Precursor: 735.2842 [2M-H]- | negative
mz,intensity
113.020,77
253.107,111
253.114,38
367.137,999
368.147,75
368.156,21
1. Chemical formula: C20H18F2N4O
2. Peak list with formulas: 367.137 C20H17F2N4O-, 113.020 C6H3F2-
3. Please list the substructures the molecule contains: amide; benzene ring; aryl fluoride
4. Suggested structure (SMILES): O=C(Nc1ccc(-c2nnc3n2CCCCC3)cc1)c1cc(F)cc(F)c1
5. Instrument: Bruker timsTOF Pro 2
6. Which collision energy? 60 eV
7. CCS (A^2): 265.7
